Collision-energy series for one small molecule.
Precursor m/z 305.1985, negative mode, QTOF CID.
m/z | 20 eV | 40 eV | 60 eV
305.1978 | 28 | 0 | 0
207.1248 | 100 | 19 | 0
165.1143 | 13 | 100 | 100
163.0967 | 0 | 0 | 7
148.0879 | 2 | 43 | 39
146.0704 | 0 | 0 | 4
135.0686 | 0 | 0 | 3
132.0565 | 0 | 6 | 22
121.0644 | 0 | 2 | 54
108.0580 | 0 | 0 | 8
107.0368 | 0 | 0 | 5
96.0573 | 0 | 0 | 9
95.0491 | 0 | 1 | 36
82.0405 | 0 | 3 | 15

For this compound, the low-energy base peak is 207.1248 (C10H15N4O-) and the high-energy base peak is 165.1143 (C8H13N4-).
adduct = [M-H]-
formula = C16H26N4O2
smiles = Cc1nc(C2CCCCN2C(=O)CC2(O)CCCCC2)n[nH]1
